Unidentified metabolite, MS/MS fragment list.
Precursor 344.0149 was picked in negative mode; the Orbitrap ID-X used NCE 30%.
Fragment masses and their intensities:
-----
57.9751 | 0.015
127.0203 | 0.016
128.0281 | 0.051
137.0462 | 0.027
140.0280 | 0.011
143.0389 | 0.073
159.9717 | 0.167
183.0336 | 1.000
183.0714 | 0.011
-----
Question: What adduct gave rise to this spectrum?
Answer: [M-H]-
Question: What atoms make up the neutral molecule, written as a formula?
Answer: C12H13Cl2N5OS
Question: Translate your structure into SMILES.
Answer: CCc1nnc(SCC(=O)Nc2cc(Cl)cc(Cl)c2)n1N
